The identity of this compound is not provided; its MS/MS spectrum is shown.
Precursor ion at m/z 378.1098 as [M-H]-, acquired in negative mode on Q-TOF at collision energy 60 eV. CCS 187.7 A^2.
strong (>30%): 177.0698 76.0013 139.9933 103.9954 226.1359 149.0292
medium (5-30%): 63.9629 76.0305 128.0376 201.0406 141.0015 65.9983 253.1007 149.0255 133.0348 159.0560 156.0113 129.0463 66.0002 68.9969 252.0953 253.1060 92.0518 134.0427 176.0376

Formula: C15H20F3N3O3S
Smiles: CN1CCCC(NS(=O)(=O)c2ccc(C(=O)NCC(F)(F)F)cc2)C1
